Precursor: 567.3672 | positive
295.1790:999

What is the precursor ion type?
[2M+Na]+
Chemical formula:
C17H24N2O
MS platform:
Bruker timsTOF Pro 2
Energy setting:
stepped 20/40/60 eV
Collision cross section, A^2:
241.9
